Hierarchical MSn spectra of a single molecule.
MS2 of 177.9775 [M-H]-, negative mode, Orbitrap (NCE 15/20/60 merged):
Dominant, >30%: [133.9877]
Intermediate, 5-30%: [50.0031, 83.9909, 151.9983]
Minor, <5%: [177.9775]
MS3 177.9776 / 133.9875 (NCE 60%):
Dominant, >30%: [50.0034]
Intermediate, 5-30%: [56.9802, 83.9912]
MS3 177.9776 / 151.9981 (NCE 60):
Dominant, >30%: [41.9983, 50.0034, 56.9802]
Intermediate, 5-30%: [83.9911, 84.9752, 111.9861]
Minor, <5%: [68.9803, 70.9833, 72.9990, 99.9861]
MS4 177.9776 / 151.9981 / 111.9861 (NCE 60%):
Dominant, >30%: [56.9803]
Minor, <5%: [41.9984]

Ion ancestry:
C5H2F2NO2S-, minus CO2 gives C4H2F2NS-
Top-ranked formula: C5H3F2NO2S. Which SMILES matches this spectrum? c1csc(C(F)(F)C(=O)O)n1. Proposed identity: 2,2-difluoro-2-(1,3-thiazol-2-yl)acetic acid.
